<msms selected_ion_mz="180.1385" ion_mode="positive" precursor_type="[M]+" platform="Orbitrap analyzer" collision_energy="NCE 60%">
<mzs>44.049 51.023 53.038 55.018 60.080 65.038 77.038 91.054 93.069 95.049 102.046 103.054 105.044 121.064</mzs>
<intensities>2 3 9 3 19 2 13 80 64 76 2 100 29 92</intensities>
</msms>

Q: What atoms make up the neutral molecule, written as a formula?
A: C11H18NO+
Q: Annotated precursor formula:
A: C11H18NO+
Q: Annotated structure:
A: C[N+](C)(C)CCc1ccc(O)cc1
Q: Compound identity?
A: Candicine
Q: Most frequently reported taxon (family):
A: Rutaceae
